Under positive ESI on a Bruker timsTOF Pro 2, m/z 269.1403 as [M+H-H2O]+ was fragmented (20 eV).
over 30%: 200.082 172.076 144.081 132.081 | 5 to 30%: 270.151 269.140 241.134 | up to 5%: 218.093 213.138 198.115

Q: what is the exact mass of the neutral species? 286.1430
Formula, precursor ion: C15H17N4O+
Annotate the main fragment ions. 200.082 C11H10N3O+
Suggest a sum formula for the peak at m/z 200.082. C11H10N3O+
Proposed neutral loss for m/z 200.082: C4H7N
What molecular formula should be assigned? C15H18N4O2
In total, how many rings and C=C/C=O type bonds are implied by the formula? 9
Which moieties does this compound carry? imide, urea, pyridine, imidazole
Which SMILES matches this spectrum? c1ccc2nc(CCN3C(=O)CN(C(C)C)C3=O)cn2c1
What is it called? 3-(2-{imidazo[1,2-a]pyridin-2-yl}ethyl)-1-(propan-2-yl)imidazolidine-2,4-dione
